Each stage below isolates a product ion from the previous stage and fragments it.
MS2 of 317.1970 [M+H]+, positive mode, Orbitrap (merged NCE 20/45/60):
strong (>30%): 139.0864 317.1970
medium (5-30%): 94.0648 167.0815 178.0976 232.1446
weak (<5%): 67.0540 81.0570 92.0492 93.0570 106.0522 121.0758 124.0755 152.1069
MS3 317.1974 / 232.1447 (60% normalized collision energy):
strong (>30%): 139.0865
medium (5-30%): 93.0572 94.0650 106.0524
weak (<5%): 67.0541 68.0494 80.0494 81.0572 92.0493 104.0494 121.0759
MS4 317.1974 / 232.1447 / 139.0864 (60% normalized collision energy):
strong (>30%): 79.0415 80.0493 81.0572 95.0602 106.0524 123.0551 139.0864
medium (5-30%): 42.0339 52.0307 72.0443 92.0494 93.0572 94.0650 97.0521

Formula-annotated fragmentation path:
C17H25N4O2+, minus C4H7NO gives C13H18N3O+, minus C6H7N gives C7H11N2O+
{"formula": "C17H24N4O2", "smiles": "CN(C)c1ccnc(C(=O)N2CCC(N3CCCC3=O)CC2)c1"}
